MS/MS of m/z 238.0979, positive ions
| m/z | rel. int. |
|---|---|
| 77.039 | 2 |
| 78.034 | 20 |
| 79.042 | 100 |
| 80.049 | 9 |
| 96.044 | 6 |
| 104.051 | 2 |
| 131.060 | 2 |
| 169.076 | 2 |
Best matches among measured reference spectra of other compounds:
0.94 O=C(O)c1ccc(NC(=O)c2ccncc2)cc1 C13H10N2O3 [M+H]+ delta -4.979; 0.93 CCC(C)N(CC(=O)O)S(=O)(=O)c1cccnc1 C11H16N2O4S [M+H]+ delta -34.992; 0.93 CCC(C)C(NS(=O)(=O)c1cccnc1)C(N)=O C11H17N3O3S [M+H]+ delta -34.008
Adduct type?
[M+H]+
Calculate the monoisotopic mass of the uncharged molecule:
237.0902
Formulas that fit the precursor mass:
C14H11N3O (+1.7 ppm), C11H12FN3O2 (-3.1 ppm), C6H15N5O3S (+4.5 ppm), C7H8FN9 (+8.2 ppm); 9 CHNOPSFCl formulas within 10 ppm
Give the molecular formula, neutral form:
C14H11N3O
Neutral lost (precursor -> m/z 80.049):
C9H6N2O
Proposed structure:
N#CCc1ccc(NC(=O)c2ccncc2)cc1
Which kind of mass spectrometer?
Bruker timsTOF Pro 2
Collision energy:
60 eV
Collision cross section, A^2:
158.0
